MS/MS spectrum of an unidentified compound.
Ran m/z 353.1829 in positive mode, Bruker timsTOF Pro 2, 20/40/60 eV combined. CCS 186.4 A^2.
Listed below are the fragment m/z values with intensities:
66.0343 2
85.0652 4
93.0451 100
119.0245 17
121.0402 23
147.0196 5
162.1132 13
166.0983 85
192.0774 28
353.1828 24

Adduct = [M+H]+
Formula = C16H24N4O5
Groups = ester; amide; methoxy; urea; pyridine
Smiles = COCC(C)(CC(=O)OC)NC(=O)Nc1ccnc(C(=O)N(C)C)c1
